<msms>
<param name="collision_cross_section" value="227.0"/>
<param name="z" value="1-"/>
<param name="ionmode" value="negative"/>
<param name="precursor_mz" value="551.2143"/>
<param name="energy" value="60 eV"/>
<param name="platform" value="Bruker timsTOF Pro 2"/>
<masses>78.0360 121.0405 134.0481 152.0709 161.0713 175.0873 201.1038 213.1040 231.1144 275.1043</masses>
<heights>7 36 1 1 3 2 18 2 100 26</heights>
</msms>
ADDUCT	[2M-H]-
FORMULA	C14H16N2O4
SMILES	O=C(c1cccnc1)N1CC2COCCC2(C(=O)O)C1
